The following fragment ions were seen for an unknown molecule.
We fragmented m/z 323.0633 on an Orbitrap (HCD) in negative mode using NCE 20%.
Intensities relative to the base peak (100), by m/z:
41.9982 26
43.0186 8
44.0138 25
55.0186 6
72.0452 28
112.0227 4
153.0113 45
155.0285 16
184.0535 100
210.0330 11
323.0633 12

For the [M-H]- case the neutral comes to 323.0633 + 1.0073 = 324.0706 Da.
Accurate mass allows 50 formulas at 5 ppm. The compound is C15H17ClN2O2S (+2.0 ppm, 8 rings plus double bonds).
Diagnostic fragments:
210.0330 C10H9ClNO2-, loss of C5H7NS
184.0535 C9H11ClNO-, loss of C6H5NOS
155.0285 C6H7N2OS-, loss of C9H9ClO
153.0113 C8H6ClO-, loss of C7H10N2OS
72.0452 C3H6NO-, loss of C12H10ClNOS
44.0138 CH2NO-, loss of C14H14ClNOS
41.9982 CNO-, loss of C14H16ClNOS; cyanate
Fragment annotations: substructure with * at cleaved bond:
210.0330 *C(=O)NCCC(O)c1cccc(Cl)c1
184.0535 *NCCC(O)c1cccc(Cl)c1
155.0285 *NC(=O)NCc1cccs1
153.0113 *CC(O)c1cccc(Cl)c1
The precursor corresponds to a C15H17ClN2O2S species with structure O=C(NCCC(O)c1cccc(Cl)c1)NCc1cccs1.
